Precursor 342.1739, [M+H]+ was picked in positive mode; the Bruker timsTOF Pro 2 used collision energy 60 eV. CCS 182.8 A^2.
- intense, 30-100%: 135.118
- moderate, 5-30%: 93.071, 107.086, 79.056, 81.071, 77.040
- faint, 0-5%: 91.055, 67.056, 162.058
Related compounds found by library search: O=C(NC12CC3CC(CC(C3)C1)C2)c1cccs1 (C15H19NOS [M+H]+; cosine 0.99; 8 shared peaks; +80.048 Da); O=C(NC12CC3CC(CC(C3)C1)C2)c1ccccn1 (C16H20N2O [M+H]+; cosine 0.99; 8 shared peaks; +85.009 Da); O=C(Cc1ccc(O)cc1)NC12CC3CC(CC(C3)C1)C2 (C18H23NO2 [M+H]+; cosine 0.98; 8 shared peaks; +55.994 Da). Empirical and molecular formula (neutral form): C17H27NO4S. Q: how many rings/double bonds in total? 5. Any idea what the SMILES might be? O=C(NCC1(O)CCS(=O)(=O)CC1)C1C2CC3CC(C2)CC1C3. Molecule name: N-[(4-hydroxy-1,1-dioxo-1lambda6-thian-4-yl)methyl]adamantane-2-carboxamide.
